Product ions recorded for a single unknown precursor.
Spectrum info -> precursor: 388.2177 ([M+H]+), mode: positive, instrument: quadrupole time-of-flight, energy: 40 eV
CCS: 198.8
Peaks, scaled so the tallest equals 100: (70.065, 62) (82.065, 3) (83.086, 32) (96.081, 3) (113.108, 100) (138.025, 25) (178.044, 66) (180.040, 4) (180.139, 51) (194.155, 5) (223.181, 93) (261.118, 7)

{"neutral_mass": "387.2093", "precursor_ion": "C20H30N5OS+", "fragments": "223.181 C13H23N2O+; 178.044 C8H8N3S+; 113.108 C6H13N2+", "formula": "C20H29N5OS", "rdbe": "9", "groups": "amide, tertiary amine, piperidine, pyrazole, thiazole", "smiles": "Cn1cc(-c2csc(CN3CCC(NC(=O)C4CCCCC4)CC3)n2)cn1"}
